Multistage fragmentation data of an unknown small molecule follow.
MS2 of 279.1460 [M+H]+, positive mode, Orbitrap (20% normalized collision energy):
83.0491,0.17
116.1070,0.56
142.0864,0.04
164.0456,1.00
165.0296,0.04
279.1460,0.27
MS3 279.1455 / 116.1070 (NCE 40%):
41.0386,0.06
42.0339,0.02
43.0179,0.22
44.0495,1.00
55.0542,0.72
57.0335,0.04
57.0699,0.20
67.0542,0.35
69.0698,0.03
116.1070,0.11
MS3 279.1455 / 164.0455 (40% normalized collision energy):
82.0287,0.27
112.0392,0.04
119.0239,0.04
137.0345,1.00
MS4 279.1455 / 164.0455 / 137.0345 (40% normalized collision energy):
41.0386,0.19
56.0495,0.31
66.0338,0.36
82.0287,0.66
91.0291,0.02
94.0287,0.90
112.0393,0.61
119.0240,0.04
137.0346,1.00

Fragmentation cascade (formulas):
C13H19N4O3+, minus C7H5N3O2 gives C6H14NO+
C13H19N4O3+, minus C6H13NO gives C7H6N3O2+, minus CHN gives C6H5N2O2+
MolecularFormula: C13H18N4O3
Can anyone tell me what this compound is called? 6-({methyl[(oxolan-3-yl)methyl]carbamoyl}amino)pyridine-2-carboxamide
Compound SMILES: O1CCC(CN(C)C(=O)Nc2cccc(C(N)=O)n2)C1
